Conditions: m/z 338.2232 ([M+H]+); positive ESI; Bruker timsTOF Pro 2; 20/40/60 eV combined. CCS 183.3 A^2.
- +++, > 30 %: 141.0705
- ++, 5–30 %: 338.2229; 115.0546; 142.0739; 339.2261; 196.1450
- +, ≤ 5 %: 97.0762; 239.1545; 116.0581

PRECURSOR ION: C21H28N3O+
FRAGMENTS: 196.1450 C10H18N3O+; 141.0705 C11H9+; 97.0762 C5H9N2+
FORMULA: C21H27N3O
NAME: N-(cyclopropylmethyl)-2-{4-[(naphthalen-1-yl)methyl]piperazin-1-yl}acetamide
SMILES: O=C(CN1CCN(Cc2cccc3ccccc23)CC1)NCC1CC1
